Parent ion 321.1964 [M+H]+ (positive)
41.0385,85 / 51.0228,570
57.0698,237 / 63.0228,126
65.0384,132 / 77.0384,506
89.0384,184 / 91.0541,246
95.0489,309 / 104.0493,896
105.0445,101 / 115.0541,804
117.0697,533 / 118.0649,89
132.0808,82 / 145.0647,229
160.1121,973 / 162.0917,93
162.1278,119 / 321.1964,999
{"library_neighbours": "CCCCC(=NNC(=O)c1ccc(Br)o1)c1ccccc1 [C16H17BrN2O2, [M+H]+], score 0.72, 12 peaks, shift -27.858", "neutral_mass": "320.1889", "candidate_formulas": "C13H26ClFN6 (-0.1 ppm), C21H24N2O (+0.8 ppm), C13H28N4O3S (+2.8 ppm), C19H29O2P (-4.4 ppm), C20H29ClO (-4.9 ppm); 11 CHNOPSFCl formulas within 5 ppm", "formula": "C21H24N2O", "fragments": "160.1121 C11H14N+; 115.0541 C9H7+; 104.0493 C7H6N+", "groups": "amide; benzene ring", "smiles": "CC(C)CC(=NNC(=O)C1CC1c1ccccc1)c1ccccc1", "instrument": "Orbitrap ID-X, MSn scans merged into one pseudo-MS2", "collision_energy": "stepped or merged NCE 20/30/40/60"}
